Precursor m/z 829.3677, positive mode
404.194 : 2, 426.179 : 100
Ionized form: [2M+Na]+. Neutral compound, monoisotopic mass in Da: 403.1896. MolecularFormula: C24H25N3O3. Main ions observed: 426.179 C24H25N3NaO3+. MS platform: Bruker timsTOF Pro 2. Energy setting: 40 eV. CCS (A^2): 278.1.
